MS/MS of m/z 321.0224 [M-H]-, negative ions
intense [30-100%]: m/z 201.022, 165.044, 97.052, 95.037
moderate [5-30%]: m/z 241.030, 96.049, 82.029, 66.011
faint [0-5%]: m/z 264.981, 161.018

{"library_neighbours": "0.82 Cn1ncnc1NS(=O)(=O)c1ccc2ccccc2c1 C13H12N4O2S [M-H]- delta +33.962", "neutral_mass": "322.0291", "formula": "C13H11ClN4O2S", "fragments": "97.052 C3H5N4-; 95.037 C3H3N4-", "rdbe": "10", "smiles": "Cn1ncnc1NS(=O)(=O)c1ccc(Cl)c2ccccc12", "name": "4-chloro-N-(1-methyl-1H-1,2,4-triazol-5-yl)naphthalene-1-sulfonamide", "instrument": "Bruker timsTOF Pro 2", "collision_energy": "60 eV", "ccs": "167.9"}
